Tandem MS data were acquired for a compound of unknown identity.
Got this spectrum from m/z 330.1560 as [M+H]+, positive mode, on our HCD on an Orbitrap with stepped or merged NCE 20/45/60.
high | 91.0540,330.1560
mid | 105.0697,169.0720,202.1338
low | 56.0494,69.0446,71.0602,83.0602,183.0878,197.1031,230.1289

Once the [M+H]+ adduct is accounted for, M = 330.1560 - 1.0073 = 329.1487 Da.
Searched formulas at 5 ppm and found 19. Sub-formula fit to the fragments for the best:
C16H19N5O3 -0.2 ppm, 100%
C11H20ClN9O +2.4 ppm, 89%
C10H20N9O2P +2.9 ppm, 100%
C13H20FN5O4 -3.7 ppm, 96%
Tie-break: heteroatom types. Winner C16H19N5O3 (-0.2 ppm, RDBE 10); runner-up C10H20N9O2P needs more element kinds.
Breaking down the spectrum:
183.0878 C7H11N4O2+, loss of C9H9NO
169.0720 C6H9N4O2+, loss of C10H11NO
105.0697 C8H9+, loss of C8H11N5O3
91.0540 C7H7+, loss of C9H13N5O3; benzyl/tropylium
69.0446 C3H5N2+, loss of C13H15N3O3
Putative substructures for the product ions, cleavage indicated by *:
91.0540 *Cc1ccccc1
These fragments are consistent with 1-benzyl-4-(4,6-dimethoxy-1,3,5-triazin-2-yl)piperazin-2-one, C16H19N5O3 (COc1nc(OC)nc(N2CCN(Cc3ccccc3)C(=O)C2)n1).
